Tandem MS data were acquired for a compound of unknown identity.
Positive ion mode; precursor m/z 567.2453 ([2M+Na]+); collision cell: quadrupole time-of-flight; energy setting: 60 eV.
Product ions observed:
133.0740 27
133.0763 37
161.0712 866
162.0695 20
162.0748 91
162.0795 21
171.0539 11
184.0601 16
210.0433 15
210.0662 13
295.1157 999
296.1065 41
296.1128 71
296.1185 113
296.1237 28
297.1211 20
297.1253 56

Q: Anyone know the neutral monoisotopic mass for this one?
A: 272.1273
Q: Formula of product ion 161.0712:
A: C9H9N2O+
Q: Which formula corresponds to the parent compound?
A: C14H16N4O2
Q: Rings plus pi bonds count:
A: 9
Q: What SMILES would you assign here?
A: CC(C)c1nc(Cn2c(=O)n(C)c3ccccc32)no1
